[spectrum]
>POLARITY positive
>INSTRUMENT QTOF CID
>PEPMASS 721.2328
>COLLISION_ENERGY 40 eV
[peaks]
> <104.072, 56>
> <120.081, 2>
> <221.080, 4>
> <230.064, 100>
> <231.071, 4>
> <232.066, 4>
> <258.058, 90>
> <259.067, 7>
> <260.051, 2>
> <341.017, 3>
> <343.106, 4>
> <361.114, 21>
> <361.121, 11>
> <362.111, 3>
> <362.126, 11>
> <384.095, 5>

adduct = [2M+H]+
formula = C18H20N2O4S
groups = carboxylic acid, amide, benzene ring, thiophene
smiles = c1ccccc1CC(NC(=O)c1cccs1)C(=O)NC(C)CC(=O)O
